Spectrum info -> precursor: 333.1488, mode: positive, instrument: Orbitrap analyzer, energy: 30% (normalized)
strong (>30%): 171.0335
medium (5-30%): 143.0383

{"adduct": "[M+H]+", "candidate_formulas": "C22H20O3 (+0.8 ppm), C15H20N6OS (-1.2 ppm), C9H19F3N6O4 (-1.4 ppm), C17H29ClS2 (+4.8 ppm); 27 CHNOPSFCl formulas within 5 ppm", "formula": "C15H20N6OS", "fragments": "171.0335 C5H7N4OS+; 143.0383 C4H7N4S+", "smiles": "Cc1nnc(SCC(=O)N2CCN(c3ccccc3)CC2)n1N", "name": "2-[(4-amino-5-methyl-4H-1,2,4-triazol-3-yl)sulfanyl]-1-(4-phenylpiperazin-1-yl)ethanone"}
